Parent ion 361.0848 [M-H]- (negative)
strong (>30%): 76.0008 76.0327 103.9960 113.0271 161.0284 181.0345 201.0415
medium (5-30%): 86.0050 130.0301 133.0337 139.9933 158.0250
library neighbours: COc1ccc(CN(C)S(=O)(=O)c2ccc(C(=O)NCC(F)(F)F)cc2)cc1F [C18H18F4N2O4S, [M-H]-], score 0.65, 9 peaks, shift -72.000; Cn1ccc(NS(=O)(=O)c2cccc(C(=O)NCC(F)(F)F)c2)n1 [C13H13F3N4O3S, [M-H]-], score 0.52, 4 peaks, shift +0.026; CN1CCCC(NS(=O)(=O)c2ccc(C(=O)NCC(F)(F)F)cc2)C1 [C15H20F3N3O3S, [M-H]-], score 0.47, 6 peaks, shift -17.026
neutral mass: 362.0912
formula: C15H17F3N2O3S
fragments: 139.9933 C6H4O2S-, 130.0301 C8H4NO-, 86.0050 C3HFNO-, 76.0008 C2F2N-
rdbe: 7
groups: amide, sulfonamide, benzene ring, trifluoromethyl
smiles: C=CCN(C1CC1)S(=O)(=O)c1ccc(C(=O)NCC(F)(F)F)cc1
instrument: Bruker timsTOF Pro 2
collision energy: 60 eV
ccs: 181.9
